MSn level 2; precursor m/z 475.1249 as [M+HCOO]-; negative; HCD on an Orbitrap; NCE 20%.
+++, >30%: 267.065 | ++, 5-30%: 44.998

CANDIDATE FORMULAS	C18H19ClN8O3 (-0.4 ppm), C17H26Cl2F6O (+0.5 ppm), C22H22O9 (+0.7 ppm), C13H16F2N10O5 (-1.4 ppm); 128 CHNOPSFCl formulas within 5 ppm
FORMULA	C22H22O9
RDBE	12
NP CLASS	Shikimates and Phenylpropanoids / Isoflavonoids / Isoflavones
SMILES	COc1ccc(-c2coc3cc(OC4OC(CO)C(O)C(O)C4O)ccc3c2=O)cc1
NAME	Ononin
MAIN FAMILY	Fabaceae
